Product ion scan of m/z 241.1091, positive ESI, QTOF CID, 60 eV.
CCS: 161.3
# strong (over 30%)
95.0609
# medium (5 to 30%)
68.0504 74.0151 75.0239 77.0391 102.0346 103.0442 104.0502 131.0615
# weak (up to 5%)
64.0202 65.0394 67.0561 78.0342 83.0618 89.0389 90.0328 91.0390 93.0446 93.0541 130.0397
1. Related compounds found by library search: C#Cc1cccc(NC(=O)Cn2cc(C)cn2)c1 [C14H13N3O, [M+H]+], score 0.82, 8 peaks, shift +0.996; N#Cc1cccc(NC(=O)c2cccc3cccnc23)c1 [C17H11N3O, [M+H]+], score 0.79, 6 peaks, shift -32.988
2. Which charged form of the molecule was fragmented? [M+H]+
3. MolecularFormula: C13H12N4O
4. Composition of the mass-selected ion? C13H13N4O+
5. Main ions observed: 131.0615 C8H7N2+, 104.0502 C7H6N+, 102.0346 C7H4N+, 95.0609 C5H7N2+, 77.0391 C6H5+
6. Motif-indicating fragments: 77.0391 = phenyl
7. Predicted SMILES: Cc1cnn(CC(=O)Nc2ccc(C#N)cc2)c1
